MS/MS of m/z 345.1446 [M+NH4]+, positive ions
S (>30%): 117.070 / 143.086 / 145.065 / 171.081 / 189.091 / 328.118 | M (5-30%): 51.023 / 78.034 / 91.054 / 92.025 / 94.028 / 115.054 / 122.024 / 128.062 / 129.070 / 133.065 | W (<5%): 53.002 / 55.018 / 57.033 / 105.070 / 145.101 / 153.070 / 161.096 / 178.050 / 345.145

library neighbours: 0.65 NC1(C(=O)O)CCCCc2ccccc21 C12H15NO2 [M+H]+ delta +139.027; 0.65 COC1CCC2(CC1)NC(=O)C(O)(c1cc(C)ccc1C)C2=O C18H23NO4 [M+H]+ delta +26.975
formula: C18H17NO5
precursor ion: C18H21N2O5+
diagnostic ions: 91.054 = benzyl/tropylium
rdbe: 11
class: Benzenoids > Benzene and substituted derivatives > Nitrobenzenes
groups: lactone, nitro, benzene ring
smiles: O=C1OC(COc2ccccc2[N+](=O)[O-])CC1Cc1ccccc1
name: 3BDO
instrument: Orbitrap ID-X
collision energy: stepped or merged NCE 15/20/60
